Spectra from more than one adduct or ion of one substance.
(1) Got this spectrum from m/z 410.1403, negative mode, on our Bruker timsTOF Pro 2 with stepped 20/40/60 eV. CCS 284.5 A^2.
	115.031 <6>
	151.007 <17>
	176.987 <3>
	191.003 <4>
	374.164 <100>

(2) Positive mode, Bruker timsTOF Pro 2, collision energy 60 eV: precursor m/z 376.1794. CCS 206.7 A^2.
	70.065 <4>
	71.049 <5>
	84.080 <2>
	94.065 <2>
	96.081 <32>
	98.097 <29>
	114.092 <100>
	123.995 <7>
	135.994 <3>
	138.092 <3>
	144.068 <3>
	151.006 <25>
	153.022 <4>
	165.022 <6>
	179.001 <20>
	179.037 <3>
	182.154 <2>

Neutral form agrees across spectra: 375.1709 from 410.1403 as [M+Cl]-, 375.1721 from 376.1794 as [M+H]+.
formula	C20H26ClN3O2
fragments	from the [M+Cl]- precursor, 374.164 C20H25ClN3O2-; 191.003 C9H4ClN2O-; 151.007 C7H4ClN2-; 115.031 C7H3N2-
smiles	N#Cc1ccc(NC(=O)CCN2CCC(OC3CCCC3)CC2)cc1Cl
name	N-(3-chloro-4-cyanophenyl)-3-[4-(cyclopentyloxy)piperidin-1-yl]propanamide
